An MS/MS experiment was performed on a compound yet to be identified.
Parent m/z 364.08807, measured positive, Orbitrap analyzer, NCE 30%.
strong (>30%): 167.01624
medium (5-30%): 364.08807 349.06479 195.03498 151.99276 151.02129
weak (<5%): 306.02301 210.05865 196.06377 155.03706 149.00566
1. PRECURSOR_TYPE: [M+H]+
2. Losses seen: CH3 (a methyl radical) to 349.06479
3. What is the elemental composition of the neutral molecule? C17H18ClN3O2S
4. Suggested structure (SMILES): C[S+]([O-])c1cccc(C(=O)N2CCN(c3ccc(Cl)cn3)CC2)c1
